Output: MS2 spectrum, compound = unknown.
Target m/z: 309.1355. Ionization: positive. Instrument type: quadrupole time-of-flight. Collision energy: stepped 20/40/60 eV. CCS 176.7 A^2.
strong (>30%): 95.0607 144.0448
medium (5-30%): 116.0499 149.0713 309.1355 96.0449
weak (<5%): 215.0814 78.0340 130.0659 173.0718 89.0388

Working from [M+H]+: M = 309.1355 - 1.0073 = 308.1282 Da.
Candidates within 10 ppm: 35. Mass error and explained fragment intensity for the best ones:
C14H17FN4O3 -0.8 ppm, 100%
C15H21N2O3P -2.5 ppm, 100%
C17H16N4O2 +2.9 ppm, 100%
C10H13FN10O +7.9 ppm, 100%
C14H20N4O2S -8.0 ppm, 100%
Tie-break: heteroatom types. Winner C17H16N4O2 (+2.9 ppm, RDBE 12); runner-up C14H17FN4O3 needs more element kinds.
Here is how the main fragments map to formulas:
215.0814 C12H11N2O2+, loss of C5H6N2
149.0713 C8H9N2O+, loss of C9H8N2O
144.0448 C9H6NO+, loss of C8H11N3O
116.0499 C8H6N+, loss of C9H11N3O2
95.0607 C5H7N2+, loss of C12H10N2O2
78.0340 C5H4N+, loss of C12H13N3O2
Q: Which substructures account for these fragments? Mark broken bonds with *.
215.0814 *C(=O)CCNC(=O)c1cccc2cc[nH]c12
149.0713 *CCC(=O)Nc1ccncc1
144.0448 *C(=O)c1cccc2cc[nH]c12
116.0499 *c1cccc2cc[nH]c12
Output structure O=C(CCNC(=O)c1cccc2cc[nH]c12)Nc1ccncc1, formula C17H16N4O2.
